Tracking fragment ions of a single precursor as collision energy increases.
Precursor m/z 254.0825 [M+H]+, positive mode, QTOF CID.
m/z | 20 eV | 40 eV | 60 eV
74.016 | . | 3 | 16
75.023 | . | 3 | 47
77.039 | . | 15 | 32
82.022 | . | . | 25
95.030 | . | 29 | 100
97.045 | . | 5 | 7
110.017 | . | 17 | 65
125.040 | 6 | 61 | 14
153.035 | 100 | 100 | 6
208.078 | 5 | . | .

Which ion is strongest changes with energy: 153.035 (C8H6FO2+) at the low end, 95.030 (C6H4F+) at the high end.
FRAGMENTS: 153.035 C8H6FO2+, 125.040 C7H6FO+, 110.017 C6H3FO+, 95.030 C6H4F+, 82.022 C5H3F+, 75.023 C6H3+, 74.016 C6H2+
FORMULA: C12H12FNO4
SMILES: O=C(O)C1(NC(=O)c2ccc(F)c(OC)c2)CC1
